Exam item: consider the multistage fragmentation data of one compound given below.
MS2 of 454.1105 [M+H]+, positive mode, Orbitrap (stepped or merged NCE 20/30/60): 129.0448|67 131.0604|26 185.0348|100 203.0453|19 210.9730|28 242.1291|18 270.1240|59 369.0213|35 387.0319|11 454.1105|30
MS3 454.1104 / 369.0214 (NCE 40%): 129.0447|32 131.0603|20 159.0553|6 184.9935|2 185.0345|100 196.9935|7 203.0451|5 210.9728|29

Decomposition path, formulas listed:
C22H21ClN5O2S+, minus C5H11N gives C17H10ClN4O2S+
{"formula": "C22H20ClN5O2S", "smiles": "O=C(Cn1nc(C(=O)N2CCCCC2)c2ccccc21)Nc1nc2ccc(Cl)cc2s1", "name": "N~1~-(6-CHLORO-1,3-BENZOTHIAZOL-2-YL)-2-[3-(PIPERIDINOCARBONYL)-1H-INDAZOL-1-YL]ACETAMIDE"}
